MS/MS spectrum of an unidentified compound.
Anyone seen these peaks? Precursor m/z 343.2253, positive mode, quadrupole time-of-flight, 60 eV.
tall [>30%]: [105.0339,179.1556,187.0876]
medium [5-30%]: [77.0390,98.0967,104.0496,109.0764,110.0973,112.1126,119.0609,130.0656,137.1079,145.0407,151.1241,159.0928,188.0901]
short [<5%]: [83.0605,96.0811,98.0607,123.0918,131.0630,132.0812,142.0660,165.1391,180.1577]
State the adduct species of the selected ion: [M+H]+
Give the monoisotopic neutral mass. 342.2168
Determine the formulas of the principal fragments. 179.1556 C11H19N2+, 112.1126 C7H14N+, 105.0339 C7H5O+, 104.0496 C7H6N+, 77.0390 C6H5+
What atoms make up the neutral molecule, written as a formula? C18H26N6O
Sum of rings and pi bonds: 9
What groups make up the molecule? amide, primary amine, benzene ring, piperidine
What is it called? 1-[2-(aminomethyl)-3-methylpiperidin-1-yl]-4-(5-phenyl-2H-1,2,3,4-tetrazol-2-yl)butan-1-one
Give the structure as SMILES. CC1CCCN(C(=O)CCCn2nnc(-c3ccccc3)n2)C1CN
